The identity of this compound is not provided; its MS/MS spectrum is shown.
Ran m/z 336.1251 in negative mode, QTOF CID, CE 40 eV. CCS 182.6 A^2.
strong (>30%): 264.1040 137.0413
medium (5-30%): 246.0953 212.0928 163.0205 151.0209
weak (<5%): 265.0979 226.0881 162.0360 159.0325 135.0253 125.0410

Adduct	[M-H]-
Formula	C17H20FNO5
Rdbe	8
Smiles	O=C(O)CCN(CC1CCCO1)C(=O)C1Cc2cccc(F)c2O1
